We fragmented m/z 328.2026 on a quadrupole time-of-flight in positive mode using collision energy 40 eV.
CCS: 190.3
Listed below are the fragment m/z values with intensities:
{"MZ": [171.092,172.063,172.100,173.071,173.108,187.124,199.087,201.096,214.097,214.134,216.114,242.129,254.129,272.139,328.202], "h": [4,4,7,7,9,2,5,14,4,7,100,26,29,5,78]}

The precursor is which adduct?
[M+H]+
Theoretical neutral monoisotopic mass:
327.1947
Formula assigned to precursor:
C19H26N3O2+
Peak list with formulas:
254.129 C15H16N3O+, 242.129 C14H16N3O+, 216.114 C12H14N3O+, 173.108 C11H13N2+, 173.071 C10H9N2O+
How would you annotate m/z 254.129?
C15H16N3O+
To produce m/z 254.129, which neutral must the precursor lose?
C4H10O
Top-ranked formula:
C19H25N3O2
Rings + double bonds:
9
Predicted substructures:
amide; aniline nitrogen; benzene ring; pyridine
Proposed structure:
CN(C)c1cc(C(=O)NC2CCOC(C)(C)C2)c2ccccc2n1
Any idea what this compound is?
2-(dimethylamino)-N-(2,2-dimethyloxan-4-yl)quinoline-4-carboxamide
